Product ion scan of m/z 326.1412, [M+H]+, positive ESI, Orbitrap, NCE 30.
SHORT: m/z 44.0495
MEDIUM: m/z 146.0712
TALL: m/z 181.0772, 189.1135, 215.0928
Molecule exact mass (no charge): 325.1339
Predicted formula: C17H16FN5O
State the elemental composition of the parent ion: C17H17FN5O+
Tentative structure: O=C(NCCn1ccc(-c2ccccn2)n1)Nc1ccc(F)cc1
